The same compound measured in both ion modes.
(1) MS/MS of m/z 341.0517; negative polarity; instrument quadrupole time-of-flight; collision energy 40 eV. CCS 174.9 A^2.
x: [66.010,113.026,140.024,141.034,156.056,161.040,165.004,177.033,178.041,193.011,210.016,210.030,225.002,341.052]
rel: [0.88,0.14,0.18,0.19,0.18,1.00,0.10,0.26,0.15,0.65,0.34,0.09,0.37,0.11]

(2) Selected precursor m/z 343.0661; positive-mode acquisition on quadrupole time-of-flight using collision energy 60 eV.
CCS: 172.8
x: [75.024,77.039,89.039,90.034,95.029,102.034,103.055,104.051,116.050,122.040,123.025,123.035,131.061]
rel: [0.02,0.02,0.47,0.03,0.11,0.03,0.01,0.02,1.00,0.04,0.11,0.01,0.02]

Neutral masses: 342.0590 from 341.0517 as [M-H]-, 342.0588 from 343.0661 as [M+H]+.
{"formula": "C16H11FN4O2S", "fragments": "from the [M-H]- precursor, 140.024 C8H2N3-; 66.010 C2N3-", "smiles": "N#Cc1ccccc1CS(=O)(=O)c1nnc(-c2ccccc2F)[nH]1"}
